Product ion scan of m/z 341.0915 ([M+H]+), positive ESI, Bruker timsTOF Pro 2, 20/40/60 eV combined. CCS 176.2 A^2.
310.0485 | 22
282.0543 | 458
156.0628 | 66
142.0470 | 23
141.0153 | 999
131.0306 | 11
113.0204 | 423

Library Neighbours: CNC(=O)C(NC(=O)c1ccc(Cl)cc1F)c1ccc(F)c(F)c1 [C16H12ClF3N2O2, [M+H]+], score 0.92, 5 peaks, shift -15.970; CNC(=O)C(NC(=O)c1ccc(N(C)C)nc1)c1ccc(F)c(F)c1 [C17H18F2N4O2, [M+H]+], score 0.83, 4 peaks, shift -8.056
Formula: C16H12F4N2O2
Fragments: 282.0543 C14H8F4NO+
Smiles: CNC(=O)C(NC(=O)c1cc(F)cc(F)c1)c1ccc(F)c(F)c1
